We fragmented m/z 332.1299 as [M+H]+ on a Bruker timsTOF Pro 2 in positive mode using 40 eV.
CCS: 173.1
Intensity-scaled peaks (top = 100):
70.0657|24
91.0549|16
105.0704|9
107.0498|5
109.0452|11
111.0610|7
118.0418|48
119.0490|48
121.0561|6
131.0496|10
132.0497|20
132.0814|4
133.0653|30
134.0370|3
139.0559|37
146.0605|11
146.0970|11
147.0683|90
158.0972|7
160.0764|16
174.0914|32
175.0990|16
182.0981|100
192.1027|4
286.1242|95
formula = C18H18FNO4
smiles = O=C(O)C1c2ccccc2OCCN1CCOc1ccccc1F
name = 4-[2-(2-fluorophenoxy)ethyl]-2,3,4,5-tetrahydro-1,4-benzoxazepine-5-carboxylic acid
